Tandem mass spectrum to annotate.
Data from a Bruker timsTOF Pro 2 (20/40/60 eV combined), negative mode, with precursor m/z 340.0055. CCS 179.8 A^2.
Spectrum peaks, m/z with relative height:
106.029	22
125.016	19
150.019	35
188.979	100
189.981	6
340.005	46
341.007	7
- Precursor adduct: [M-H]-
- Precursor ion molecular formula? C14H11ClNO5S-
- Major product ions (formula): 188.979 C7H6ClO2S-; 150.019 C7H4NO3-; 125.016 C7H6Cl-; 106.029 C6H4NO-
- Suggest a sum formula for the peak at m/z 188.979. C7H6ClO2S-
- The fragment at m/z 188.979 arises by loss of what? C7H5NO3
- Which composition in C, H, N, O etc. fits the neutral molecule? C14H12ClNO5S
- Equivalents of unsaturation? 9
- What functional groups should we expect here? carboxylic acid, phenol, aniline nitrogen, sulfonamide, benzene ring, aryl chloride
- What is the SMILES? Cc1ccc(Cl)cc1S(=O)(=O)Nc1ccc(C(=O)O)cc1O
